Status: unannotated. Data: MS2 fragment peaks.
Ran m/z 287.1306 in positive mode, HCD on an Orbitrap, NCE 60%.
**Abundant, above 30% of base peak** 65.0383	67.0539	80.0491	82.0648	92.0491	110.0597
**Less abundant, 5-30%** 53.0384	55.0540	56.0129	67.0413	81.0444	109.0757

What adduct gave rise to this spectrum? [M+H]+
Write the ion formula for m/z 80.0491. C5H6N+
What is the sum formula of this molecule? C12H16F2N4O2
Translate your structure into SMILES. O=C(NC1CC1)N1CCC(c2noc(C(F)F)n2)CC1
